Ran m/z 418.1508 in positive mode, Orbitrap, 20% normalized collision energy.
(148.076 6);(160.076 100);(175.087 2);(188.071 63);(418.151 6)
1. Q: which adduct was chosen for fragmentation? [M+H]+
2. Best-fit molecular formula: C22H19N5O4
3. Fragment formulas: 160.076 C10H10NO+; 148.076 C9H10NO+
4. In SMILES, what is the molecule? CC1(c2cccc(-c3noc(CN4CCc5ccccc5C4=O)n3)c2)NC(=O)NC1=O
